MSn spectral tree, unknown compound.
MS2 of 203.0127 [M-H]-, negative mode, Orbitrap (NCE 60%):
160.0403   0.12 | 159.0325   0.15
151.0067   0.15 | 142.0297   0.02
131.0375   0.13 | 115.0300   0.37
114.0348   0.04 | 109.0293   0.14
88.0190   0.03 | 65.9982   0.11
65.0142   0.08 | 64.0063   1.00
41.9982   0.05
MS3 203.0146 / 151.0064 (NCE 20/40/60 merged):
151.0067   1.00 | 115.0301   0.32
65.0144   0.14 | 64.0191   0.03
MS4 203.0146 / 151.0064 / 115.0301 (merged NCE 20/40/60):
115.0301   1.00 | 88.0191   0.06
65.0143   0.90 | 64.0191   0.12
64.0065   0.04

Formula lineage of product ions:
C9H4ClN4-, minus C2N2 gives C7H4ClN2-, minus ClH gives C7H3N2-
Formula: C9H5ClN4
Class: Benzenoids > Benzene and substituted derivatives > Phenylhydrazines
Smiles: N#CC(C#N)=NNc1cccc(Cl)c1
Name: cccp
